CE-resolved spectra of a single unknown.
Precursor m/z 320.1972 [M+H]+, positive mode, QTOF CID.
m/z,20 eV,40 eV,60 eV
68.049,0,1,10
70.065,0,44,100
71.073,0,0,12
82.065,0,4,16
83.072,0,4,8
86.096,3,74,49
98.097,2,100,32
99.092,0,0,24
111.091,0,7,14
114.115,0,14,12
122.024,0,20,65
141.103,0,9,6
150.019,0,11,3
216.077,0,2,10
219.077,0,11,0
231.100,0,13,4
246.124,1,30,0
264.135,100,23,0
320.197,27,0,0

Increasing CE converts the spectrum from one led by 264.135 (C13H18N3O3+) to one led by 70.065 (C4H8N+).
- Which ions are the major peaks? 264.135 C13H18N3O3+; 246.124 C13H16N3O2+; 219.077 C11H11N2O3+; 216.077 C11H10N3O2+; 150.019 C7H4NO3+; 122.024 C6H4NO2+; 114.115 C6H14N2+; 111.091 C6H11N2+
- From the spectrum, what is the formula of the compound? C17H25N3O3
- Suggested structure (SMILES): CN(C)C1(CNC(=O)c2ccc(C(=O)OC(C)(C)C)cn2)CC1
